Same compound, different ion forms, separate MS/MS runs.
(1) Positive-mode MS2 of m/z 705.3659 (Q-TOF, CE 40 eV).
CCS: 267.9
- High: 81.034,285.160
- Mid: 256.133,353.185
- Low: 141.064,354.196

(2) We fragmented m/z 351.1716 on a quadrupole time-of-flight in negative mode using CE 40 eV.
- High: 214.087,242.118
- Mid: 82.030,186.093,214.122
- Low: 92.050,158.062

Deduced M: 352.1793 from 705.3659 as [2M+H]+, 352.1789 from 351.1716 as [M-H]-.
1. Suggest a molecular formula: C21H24N2O3
2. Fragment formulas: from the [2M+H]+ precursor, 353.185 C21H25N2O3+, 285.160 C17H21N2O2+, 256.133 C16H18NO2+, 141.064 C6H9N2O2+, 81.034 C5H5O+
3. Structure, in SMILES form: O=C(NCC1(c2ccccc2)CCC1)C1CC(=O)N(Cc2ccco2)C1
